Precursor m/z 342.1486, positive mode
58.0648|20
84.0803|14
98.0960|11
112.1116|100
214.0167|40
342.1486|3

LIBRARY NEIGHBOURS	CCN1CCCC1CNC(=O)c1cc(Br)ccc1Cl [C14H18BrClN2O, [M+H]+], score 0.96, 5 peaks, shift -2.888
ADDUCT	[M+H]+
NEUTRAL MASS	341.1409
FORMULA	C15H23N3O4S
CLASS	Benzenoids > Benzene and substituted derivatives > Benzenesulfonamides
NAME	Levosulpiride
SMILES	CCN1CCCC1CNC(=O)c1cc(S(N)(=O)=O)ccc1OC
INSTRUMENT	Orbitrap ID-X
COLLISION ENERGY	NCE 45
